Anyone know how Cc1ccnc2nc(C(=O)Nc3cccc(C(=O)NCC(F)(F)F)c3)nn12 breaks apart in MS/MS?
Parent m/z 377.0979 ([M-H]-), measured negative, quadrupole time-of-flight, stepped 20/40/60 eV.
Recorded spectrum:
S [over 30%]: 133.0522 [C6H5N4-] 243.0388 [C10H6F3N2O2-] 377.0985 [C16H12F3N6O2-] | M [5 to 30%]: 66.0105 91.0308 103.9954 [C3F2NO-] 175.0310 [C9H4FN2O-] 223.0330 [C10H5F2N2O2-] | W [up to 5%]: 357.0914 [C16H11F2N6O2-]
